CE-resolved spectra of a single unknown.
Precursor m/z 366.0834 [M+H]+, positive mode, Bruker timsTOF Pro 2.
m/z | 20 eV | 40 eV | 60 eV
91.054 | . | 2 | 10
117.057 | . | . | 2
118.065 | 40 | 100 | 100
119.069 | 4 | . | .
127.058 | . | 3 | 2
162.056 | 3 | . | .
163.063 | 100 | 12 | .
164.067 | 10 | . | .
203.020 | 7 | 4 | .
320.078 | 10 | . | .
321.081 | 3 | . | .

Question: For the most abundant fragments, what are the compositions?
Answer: 320.078 C16H18NO2S2+, 118.065 C8H8N+, 91.054 C7H7+
Question: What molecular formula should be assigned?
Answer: C17H19NO4S2
Question: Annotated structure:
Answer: CC(C)(C)c1ccc(S(=O)(=O)N2c3ccccc3CC2C(=O)O)s1
